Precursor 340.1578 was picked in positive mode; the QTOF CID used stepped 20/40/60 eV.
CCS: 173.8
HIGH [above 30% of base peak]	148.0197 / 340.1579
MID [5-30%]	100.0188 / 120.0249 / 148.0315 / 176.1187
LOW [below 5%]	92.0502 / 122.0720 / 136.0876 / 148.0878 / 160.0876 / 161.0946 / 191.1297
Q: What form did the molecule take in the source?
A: [M+H]+
Q: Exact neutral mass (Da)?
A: 339.1495
Q: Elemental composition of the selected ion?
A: C18H19FN5O+
Q: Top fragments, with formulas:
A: 176.1187 C10H14N3+; 148.0197 C8H3FNO+; 120.0249 C7H3FN+
Q: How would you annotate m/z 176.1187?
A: C10H14N3+
Q: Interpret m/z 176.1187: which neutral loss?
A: C8H5FN2O
Q: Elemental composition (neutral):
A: C18H18FN5O
Q: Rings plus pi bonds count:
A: 12
Q: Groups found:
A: amide, nitrile, benzene ring, piperidine, aryl fluoride
Q: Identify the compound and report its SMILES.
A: N#Cc1c(F)cccc1C(=O)N1CCCC(c2n[nH]c(C3CC3)n2)C1
